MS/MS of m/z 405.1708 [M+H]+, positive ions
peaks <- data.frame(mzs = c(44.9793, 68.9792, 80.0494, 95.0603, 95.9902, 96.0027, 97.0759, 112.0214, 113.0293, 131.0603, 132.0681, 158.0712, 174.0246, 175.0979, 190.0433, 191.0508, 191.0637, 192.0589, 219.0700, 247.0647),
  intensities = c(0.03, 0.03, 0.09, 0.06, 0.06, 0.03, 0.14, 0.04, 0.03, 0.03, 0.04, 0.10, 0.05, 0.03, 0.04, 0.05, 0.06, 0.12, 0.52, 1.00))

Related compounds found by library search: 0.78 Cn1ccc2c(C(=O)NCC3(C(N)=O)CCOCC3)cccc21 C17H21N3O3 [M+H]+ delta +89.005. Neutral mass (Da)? 404.1631. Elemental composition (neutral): C18H24N6O3S. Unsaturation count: 10. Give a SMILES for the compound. n1nc(SCC(=O)N2CCN(C(=O)OCC)CC2)ccc1-n1nc(C)cc1C. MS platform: Orbitrap ID-X, MSn scans merged into one pseudo-MS2. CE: merged NCE 15/20/40/60.
